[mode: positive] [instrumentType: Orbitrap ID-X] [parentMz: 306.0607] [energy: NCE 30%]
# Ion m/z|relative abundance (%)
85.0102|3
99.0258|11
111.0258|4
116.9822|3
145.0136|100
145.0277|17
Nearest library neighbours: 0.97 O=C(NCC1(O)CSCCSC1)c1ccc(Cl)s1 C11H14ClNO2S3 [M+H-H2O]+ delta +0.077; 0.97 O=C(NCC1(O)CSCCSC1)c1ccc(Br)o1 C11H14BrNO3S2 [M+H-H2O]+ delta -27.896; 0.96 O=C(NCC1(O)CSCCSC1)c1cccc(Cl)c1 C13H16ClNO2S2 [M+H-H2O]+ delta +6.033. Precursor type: [M+H-H2O]+. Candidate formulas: C9H20Cl2FN3O2S (+0.8 ppm), C10H17F4NO2S2 (+0.9 ppm), C13H8F3N5O2 (+3.0 ppm), C15H17NO3S2 (-3.1 ppm), C13H11F2N5OS (-3.9 ppm); 37 CHNOPSFCl formulas within 5 ppm. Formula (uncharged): C15H17NO3S2. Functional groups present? amide, alcohol, thioether, benzene ring, furan. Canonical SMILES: c1ccc2cc(C(=O)NCC3(O)CSCCSC3)oc2c1.
